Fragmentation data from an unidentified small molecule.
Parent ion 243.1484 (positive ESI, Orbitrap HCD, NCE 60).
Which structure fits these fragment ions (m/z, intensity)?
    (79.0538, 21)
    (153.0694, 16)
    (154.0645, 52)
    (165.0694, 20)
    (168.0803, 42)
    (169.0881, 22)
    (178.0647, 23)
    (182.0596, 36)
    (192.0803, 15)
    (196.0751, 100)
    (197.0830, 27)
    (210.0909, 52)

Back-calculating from [M+H]+, 243.1484 - 1.0073 yields a neutral mass of 242.1411 Da.
formula_candidates=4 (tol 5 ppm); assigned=C15H18N2O; error=-3.3 ppm; rdbe=8
How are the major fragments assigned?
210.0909 C14H12NO+, loss of CH7N
196.0751 C13H10NO+, loss of C2H9N
182.0596 C12H8NO+, loss of C3H11N
168.0803 C12H10N+, loss of C3H9NO
154.0645 C11H8N+, loss of C4H11NO
These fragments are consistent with Huperzine A, C15H18N2O (CC=C1C2C=C(C)CC1(N)c1ccc(=O)[nH]c1C2).
To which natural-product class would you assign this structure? Alkaloids / Pseudoalkaloids / Terpenoid alkaloids
